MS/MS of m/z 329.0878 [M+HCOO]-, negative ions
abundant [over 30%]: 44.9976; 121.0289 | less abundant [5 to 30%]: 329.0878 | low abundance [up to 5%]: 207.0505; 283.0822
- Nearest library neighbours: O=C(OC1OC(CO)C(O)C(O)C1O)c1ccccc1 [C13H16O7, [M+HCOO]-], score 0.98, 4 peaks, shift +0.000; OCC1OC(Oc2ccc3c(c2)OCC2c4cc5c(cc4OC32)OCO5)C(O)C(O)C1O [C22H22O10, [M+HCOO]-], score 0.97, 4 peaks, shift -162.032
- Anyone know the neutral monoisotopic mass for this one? 284.0896
- Formula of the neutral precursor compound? C13H16O7
- Fragment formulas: 283.0822 C13H15O7-, 121.0289 C7H5O2-, 44.9976 CHO2-
- Name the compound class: Organic oxygen compounds / Organooxygen compounds
- NPClassifier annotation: Shikimates and Phenylpropanoids > Phenolic acids (C6-C1)
- Proposed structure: O=Cc1ccccc1OC1OC(CO)C(O)C(O)C1O
- Substance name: Helicin
- Taxa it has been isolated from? Crepis foetida
- MS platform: Orbitrap ID-X
- CE: 15% (normalized)
